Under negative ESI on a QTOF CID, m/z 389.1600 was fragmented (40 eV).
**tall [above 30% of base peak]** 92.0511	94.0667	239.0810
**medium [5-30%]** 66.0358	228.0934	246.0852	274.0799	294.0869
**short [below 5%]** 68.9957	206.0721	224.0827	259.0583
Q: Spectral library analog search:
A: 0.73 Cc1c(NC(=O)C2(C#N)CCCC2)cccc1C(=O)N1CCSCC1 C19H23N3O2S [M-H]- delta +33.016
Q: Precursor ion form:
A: [M-H]-
Q: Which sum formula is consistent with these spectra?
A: C20H21F3N4O
Q: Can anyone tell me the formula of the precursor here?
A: C20H20F3N4O-
Q: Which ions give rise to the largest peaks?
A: 274.0799 C14H10F2N3O-; 246.0852 C13H10F2N3-; 239.0810 C12H10F3N2-; 94.0667 C6H8N-; 92.0511 C6H6N-
Q: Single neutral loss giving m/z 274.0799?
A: C6H10FN
Q: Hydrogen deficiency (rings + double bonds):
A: 11
Q: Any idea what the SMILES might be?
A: Cc1cc(C)n(-c2ccc(CNC(=O)C3(C#N)CCCC3)c(C(F)(F)F)c2)n1
Q: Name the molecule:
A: 1-cyano-N-{[4-(3,5-dimethyl-1H-pyrazol-1-yl)-2-(trifluoromethyl)phenyl]methyl}cyclopentane-1-carboxamide
